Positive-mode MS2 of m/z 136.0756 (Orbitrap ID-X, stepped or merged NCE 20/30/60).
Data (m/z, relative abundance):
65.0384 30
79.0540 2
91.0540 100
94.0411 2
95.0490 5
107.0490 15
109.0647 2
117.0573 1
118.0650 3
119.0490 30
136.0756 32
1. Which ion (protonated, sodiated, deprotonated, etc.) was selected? [M+H-H2O]+
2. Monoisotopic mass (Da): 153.0790
3. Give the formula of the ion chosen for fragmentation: C8H10NO+
4. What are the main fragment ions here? 119.0490 C8H7O+; 107.0490 C7H7O+; 95.0490 C6H7O+; 91.0540 C7H7+; 65.0384 C5H5+
5. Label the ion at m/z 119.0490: C8H7O+
6. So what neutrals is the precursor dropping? H3N (ammonia) to 119.0490
7. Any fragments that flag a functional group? 91.0540 = benzyl/tropylium
8. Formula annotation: C8H11NO2
9. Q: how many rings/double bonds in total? 4
10. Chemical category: Phenols / 1-hydroxy-2-unsubstituted benzenoids
11. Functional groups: phenol; alcohol; primary amine; benzene ring
12. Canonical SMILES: NCC(O)c1ccc(O)cc1
13. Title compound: Octopamine
